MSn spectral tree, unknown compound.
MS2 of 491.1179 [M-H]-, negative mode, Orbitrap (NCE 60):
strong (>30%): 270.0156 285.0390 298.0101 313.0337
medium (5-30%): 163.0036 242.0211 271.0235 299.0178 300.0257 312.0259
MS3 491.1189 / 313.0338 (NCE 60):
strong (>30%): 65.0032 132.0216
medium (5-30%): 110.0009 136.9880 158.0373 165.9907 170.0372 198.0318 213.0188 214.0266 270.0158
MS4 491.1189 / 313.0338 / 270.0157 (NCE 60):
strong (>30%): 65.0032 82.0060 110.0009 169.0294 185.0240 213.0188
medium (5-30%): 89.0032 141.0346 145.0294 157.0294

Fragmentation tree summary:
C23H23O12-, minus C7H14O5 gives C16H9O7-, minus C2H3O gives C14H6O6-
Question: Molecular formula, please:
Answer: C23H24O12
Question: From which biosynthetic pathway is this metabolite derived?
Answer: Shikimates and Phenylpropanoids > Flavonoids > Flavones
Question: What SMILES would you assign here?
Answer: COc1cc(-c2cc(=O)c3c(O)c(OC)c(OC4OC(CO)C(O)C(O)C4O)cc3o2)ccc1O
Question: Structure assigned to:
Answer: jaceoside
Question: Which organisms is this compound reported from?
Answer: Centaurea virgata, Centaurea kilaea, Centaurea jacea, Centaurea inermis
